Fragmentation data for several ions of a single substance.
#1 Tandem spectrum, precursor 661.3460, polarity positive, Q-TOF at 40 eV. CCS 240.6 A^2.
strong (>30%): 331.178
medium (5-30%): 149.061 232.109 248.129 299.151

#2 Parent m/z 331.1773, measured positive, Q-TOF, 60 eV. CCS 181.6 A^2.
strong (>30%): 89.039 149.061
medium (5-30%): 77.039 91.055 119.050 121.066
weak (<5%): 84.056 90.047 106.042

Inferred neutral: 330.1694 from 661.3460 as [2M+H]+; 330.1700 from 331.1773 as [M+H]+
Chemical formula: C17H22N4O3. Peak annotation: from the [M+H]+ precursor, 149.061 C9H9O2+; 121.066 C8H9O+; 119.050 C8H7O+; 91.055 C7H7+; 89.039 C7H5+. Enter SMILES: c1nnc(C2CC(OC)CN2C(=O)c2cccc(COC)c2)n1C. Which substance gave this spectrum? 3-[(2S,4R)-4-methoxy-1-[3-(methoxymethyl)benzoyl]pyrrolidin-2-yl]-4-methyl-4H-1,2,4-triazole.
